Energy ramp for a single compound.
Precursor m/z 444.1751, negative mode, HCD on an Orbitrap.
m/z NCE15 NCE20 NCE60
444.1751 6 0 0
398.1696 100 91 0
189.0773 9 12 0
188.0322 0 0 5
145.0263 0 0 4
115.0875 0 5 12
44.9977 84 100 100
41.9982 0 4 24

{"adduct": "[M+HCOO]-", "fragments": "398.1696 C19H23F3N3O3-, 115.0875 C5H11N2O-, 41.9982 CNO-", "formula": "C19H24F3N3O3", "smiles": "FC(F)(F)c1ccc(C(=O)N2CCC(C(=O)N(CC(N)=O)C(C)C)CC2)cc1"}
